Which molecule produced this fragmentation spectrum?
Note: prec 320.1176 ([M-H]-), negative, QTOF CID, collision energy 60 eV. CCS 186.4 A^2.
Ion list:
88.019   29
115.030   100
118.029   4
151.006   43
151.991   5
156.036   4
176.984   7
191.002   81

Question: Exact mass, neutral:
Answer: 321.1244
Question: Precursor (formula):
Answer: C16H19ClN3O2-
Question: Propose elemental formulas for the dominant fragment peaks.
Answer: 191.002 C9H4ClN2O-, 176.984 C8H2ClN2O-, 151.006 C7H4ClN2-, 115.030 C7H3N2-, 88.019 C6H2N-
Question: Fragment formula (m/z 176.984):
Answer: C8H2ClN2O-
Question: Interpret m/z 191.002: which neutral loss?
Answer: C7H15NO
Question: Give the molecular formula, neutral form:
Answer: C16H20ClN3O2
Question: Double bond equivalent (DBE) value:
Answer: 8
Question: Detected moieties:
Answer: amide; alcohol; tertiary amine; nitrile; benzene ring; piperidine; aryl chloride
Question: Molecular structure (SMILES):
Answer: N#Cc1ccc(NC(=O)CCN2CCC(CO)CC2)cc1Cl
